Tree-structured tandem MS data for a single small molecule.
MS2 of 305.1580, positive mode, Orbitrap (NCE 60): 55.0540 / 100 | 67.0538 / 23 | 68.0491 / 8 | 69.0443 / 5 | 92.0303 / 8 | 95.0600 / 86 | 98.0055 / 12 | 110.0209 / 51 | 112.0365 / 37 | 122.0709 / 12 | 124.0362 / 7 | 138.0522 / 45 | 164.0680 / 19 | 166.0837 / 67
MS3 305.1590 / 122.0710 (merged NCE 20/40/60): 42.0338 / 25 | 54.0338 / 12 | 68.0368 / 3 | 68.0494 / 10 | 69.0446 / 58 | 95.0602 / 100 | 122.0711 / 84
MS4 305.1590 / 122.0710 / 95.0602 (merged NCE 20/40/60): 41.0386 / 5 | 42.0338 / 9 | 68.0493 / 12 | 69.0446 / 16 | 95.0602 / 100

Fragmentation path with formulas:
C13H20F3N4O+, minus C7H12F3NO gives C6H8N3+, minus CHN gives C5H7N2+
- Determine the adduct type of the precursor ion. [M+H]+
- Which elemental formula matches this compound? C13H19F3N4O
- SMILES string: CC(C(=O)NC1CCN(CC(F)(F)F)CC1)n1cccn1
